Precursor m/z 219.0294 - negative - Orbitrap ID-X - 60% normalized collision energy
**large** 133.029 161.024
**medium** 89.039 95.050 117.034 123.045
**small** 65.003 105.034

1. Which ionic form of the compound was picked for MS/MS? [M-H]-
2. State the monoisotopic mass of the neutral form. 220.0372
3. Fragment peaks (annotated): 161.024 C9H5O3-; 133.029 C8H5O2-; 117.034 C8H5O-
4. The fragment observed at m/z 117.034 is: C8H5O-
5. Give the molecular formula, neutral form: C11H8O5
6. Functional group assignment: carboxylic acid; benzene ring
7. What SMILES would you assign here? O=C(O)COc1ccc2ccc(=O)oc2c1
